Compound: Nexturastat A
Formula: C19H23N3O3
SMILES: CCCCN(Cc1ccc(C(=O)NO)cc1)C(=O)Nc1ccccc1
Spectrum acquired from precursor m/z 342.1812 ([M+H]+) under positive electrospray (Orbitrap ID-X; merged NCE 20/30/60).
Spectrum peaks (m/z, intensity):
90.0461 <11%> = C7H6+ / 95.0488 <10%> = C6H7O+ / 104.0492 <17%> = C7H6N+ / 118.0411 <77%> / 132.0442 <100%> = C8H6NO+ / 150.0548 <91%> = C8H8NO2+ / 223.1441 <8%> = C12H19N2O2+ / 342.1807 <27%> = C19H24N3O3+
